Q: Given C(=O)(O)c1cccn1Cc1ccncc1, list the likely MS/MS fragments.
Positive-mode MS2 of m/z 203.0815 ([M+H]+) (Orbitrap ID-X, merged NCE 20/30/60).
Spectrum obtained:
No.|mz|INTENSITY (%)
1|185.071|100
2|203.081|90
3|130.065|28
4|93.057|22
5|157.076|18
6|156.068|17
7|184.063|8
8|80.049|7
